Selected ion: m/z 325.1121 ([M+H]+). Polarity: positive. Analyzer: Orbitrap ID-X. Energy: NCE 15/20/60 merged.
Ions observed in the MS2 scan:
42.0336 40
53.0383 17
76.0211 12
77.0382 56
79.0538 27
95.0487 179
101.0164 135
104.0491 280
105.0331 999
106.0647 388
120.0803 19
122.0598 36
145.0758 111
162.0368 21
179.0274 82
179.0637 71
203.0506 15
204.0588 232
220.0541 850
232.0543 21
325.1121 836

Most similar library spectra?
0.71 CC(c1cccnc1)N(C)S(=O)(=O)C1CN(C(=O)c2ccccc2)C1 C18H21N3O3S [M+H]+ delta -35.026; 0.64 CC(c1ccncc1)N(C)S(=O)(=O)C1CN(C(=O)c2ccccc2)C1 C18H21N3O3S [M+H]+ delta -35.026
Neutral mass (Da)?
324.1045
Candidate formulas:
C9H18ClFN8S (+0.2 ppm), C17H16N4OS (+1.1 ppm), C8H16F4N4O5 (-2.7 ppm), C13H22Cl2F4 (+4.2 ppm); 30 CHNOPSFCl formulas within 5 ppm
Which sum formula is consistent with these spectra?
C17H16N4OS
Major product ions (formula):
220.0541 C10H10N3OS+; 204.0588 C10H10N3S+; 179.0274 C8H7N2OS+; 145.0758 C9H9N2+; 106.0647 C7H8N+; 105.0331 C7H5O+; 104.0491 C7H6N+; 101.0164 C3H5N2S+
Any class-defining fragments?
105.0331 = benzoyl, 77.0382 = phenyl
List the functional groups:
amide, aniline nitrogen, benzene ring
Predicted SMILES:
O=C(NC(=S)NC1=NN(c2ccccc2)CC1)c1ccccc1
